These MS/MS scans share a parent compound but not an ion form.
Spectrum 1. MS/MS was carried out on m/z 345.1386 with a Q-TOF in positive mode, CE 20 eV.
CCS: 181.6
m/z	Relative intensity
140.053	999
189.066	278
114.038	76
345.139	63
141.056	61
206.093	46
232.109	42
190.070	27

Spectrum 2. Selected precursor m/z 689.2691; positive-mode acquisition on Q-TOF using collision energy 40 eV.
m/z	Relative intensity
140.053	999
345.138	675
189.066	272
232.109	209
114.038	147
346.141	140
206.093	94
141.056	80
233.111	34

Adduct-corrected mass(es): 344.1313 from 345.1386 as [M+H]+, 344.1309 from 689.2691 as [2M+H]+.
FORMULA: C17H20N4O2S
FRAGMENTS: from the [2M+H]+ precursor, 232.109 C12H14N3O2+, 206.093 C10H12N3O2+, 189.066 C10H9N2O2+, 140.053 C7H10NS+, 114.038 C5H8NS+
SMILES: Cc1nc(C)c(C(C)NC(=O)c2cccc(N3CCNC3=O)c2)s1
